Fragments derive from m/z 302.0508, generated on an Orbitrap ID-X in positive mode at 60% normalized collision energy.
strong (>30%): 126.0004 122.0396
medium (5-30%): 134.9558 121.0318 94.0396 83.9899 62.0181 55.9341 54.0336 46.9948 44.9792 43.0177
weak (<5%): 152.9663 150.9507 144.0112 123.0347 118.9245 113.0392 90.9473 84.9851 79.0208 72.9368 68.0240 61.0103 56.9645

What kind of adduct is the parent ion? [M+H]+. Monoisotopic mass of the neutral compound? 301.0434. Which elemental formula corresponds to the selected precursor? C13H9FN5OS+. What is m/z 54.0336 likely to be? C3H4N+. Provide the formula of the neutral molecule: C13H8FN5OS. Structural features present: benzene ring; aryl fluoride. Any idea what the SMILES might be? Cc1cc(-c2nn3c(-c4cccc(F)c4)nnc3s2)no1.
